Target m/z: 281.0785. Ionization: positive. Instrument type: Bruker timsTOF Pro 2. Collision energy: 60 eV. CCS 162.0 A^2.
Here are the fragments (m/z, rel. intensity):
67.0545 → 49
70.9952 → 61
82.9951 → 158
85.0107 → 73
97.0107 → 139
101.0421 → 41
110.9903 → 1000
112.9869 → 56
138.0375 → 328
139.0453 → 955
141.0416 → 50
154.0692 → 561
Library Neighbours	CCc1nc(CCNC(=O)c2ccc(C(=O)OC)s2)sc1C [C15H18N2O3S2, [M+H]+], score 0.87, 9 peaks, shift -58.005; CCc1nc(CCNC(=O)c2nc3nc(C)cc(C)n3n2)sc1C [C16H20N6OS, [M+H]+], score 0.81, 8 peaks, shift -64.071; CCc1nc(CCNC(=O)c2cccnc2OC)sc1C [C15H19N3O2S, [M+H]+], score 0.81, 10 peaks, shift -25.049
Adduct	[M+H]+
Candidate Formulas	C13H16N2OS2 (+2.9 ppm), C12H18ClFO2S (+4.3 ppm), C13H10F6 (+9.1 ppm); 48 CHNOPSFCl formulas within 10 ppm
Formula	C13H16N2OS2
Fragments	154.0692 C8H12NS+, 139.0453 C7H9NS+, 138.0375 C7H8NS+, 110.9903 C5H3OS+, 97.0107 C5H5S+, 85.0107 C4H5S+, 82.9951 C4H3S+
Smiles	CCc1nc(CCNC(=O)c2cccs2)sc1C
